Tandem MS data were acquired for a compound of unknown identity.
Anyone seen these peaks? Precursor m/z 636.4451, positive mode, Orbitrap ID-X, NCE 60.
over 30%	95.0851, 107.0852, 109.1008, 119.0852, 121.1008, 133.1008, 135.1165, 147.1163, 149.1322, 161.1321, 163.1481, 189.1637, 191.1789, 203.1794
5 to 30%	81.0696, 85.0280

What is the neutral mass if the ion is [M+NH4]+? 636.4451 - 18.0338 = 618.4113 Da.
107 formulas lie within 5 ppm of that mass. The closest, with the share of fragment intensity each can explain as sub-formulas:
C33H50N10O2 -0.9 ppm, 100%
C34H57F3O6 +0.9 ppm, 100%
C40H58O3S +1.0 ppm, 100%
C32H54N6O6 +1.3 ppm, 100%
C36H58O8 -3.1 ppm, 100%
Tie-break: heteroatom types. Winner C36H58O8 (-3.1 ppm, RDBE 8); runner-up C33H50N10O2 needs more element kinds.
What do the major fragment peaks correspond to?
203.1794 C15H23+, loss of C21H39NO8
191.1789 C14H23+, loss of C22H39NO8
189.1637 C14H21+, loss of C22H41NO8
135.1165 C10H15+, loss of C26H47NO8
133.1008 C10H13+, loss of C26H49NO8
121.1008 C9H13+, loss of C27H49NO8
109.1008 C8H13+, loss of C28H49NO8
107.0852 C8H11+, loss of C28H51NO8
95.0851 C7H11+, loss of C29H51NO8
Spectrum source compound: CC1(C)CCC2(C(=O)OC3OC(CO)C(O)C(O)C3O)CCC3(C)C(=CCC4C5(C)CCC(O)C(C)(C)C5CCC43C)C2C1, C36H58O8.
Biosynthesis-based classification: Terpenoids / Triterpenoids
